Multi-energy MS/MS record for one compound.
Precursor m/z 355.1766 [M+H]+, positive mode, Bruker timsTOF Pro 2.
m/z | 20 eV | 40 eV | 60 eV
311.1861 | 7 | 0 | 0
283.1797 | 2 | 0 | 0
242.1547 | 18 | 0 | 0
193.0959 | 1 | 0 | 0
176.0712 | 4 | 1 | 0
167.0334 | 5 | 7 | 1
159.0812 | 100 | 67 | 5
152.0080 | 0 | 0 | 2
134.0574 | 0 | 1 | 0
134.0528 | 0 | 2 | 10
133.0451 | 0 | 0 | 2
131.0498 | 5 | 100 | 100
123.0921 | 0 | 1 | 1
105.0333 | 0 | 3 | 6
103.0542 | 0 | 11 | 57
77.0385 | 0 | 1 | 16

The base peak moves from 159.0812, C11H11O+, at the lowest energy to 131.0498, C9H7O+, at the highest.
Major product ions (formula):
242.1547 C16H20NO+, 159.0812 C11H11O+, 131.0498 C9H7O+, 103.0542 C8H7+, 77.0385 C6H5+
Identify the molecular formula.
C19H22N4O3
2D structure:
O=C(O)c1cn(C2CCN(C(=O)c3ccc(C4CCC4)cc3)CC2)nn1
